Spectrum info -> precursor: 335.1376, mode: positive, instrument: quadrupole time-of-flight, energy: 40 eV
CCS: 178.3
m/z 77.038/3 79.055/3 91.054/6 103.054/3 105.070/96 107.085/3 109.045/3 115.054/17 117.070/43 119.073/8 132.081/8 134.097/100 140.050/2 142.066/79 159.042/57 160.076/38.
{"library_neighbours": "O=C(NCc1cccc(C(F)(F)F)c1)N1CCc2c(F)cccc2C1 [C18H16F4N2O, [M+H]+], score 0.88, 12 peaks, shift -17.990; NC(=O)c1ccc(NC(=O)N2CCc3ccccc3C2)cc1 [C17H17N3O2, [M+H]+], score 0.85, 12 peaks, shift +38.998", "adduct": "[M+H]+", "candidate_formulas": "C12H22N4O5S (-2.3 ppm), C18H17F3N2O (+3.1 ppm), C21H16F2N2 (+6.5 ppm), C13H26ClF2O3P (+8.1 ppm); 62 CHNOPSFCl formulas within 10 ppm", "formula": "C18H17F3N2O", "fragments": "159.042 C8H6F3+; 142.066 C10H8N+; 134.097 C9H12N+; 117.070 C9H9+; 105.070 C8H9+", "diagnostic_ions": "91.054 = benzyl/tropylium", "smiles": "O=C(NCc1cccc(C(F)(F)F)c1)N1CCc2ccccc2C1"}
